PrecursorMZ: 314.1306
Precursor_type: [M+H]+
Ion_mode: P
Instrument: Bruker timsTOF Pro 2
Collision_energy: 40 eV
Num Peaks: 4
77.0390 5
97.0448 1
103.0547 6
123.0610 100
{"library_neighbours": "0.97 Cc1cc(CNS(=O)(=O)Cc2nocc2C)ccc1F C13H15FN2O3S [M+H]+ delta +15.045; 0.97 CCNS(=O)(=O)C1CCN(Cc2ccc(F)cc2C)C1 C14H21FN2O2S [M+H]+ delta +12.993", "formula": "C17H16FN3O2", "groups": "methoxy, benzene ring, aryl fluoride", "smiles": "c1cc(-c2nnc(NCc3ccc(F)c(C)c3)o2)ccc1OC"}
